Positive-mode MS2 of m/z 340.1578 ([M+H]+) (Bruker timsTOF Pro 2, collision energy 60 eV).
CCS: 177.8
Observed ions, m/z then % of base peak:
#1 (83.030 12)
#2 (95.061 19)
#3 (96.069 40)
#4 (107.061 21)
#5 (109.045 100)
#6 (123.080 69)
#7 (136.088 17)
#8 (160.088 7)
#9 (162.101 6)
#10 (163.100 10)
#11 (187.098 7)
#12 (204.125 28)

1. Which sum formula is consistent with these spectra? C18H18FN5O
2. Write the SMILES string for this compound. Cc1cc(C)nc(-n2nc(C)cc2NC(=O)Cc2cccc(F)c2)n1
